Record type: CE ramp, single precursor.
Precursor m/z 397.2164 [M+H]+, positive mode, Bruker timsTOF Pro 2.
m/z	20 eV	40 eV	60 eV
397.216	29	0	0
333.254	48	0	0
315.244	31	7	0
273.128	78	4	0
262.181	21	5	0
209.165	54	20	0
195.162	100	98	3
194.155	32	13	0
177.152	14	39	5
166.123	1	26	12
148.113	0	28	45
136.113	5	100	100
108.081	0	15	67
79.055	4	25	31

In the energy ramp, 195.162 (C12H21NO+) starts as the base peak and 136.113 (C9H14N+) ends as it.
{"formula": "C20H32N2O4S", "smiles": "CC1(C)CN(S(=O)(=O)Cc2cc(C(C)(C)C)on2)CC2(CC3CCC2C3)O1"}
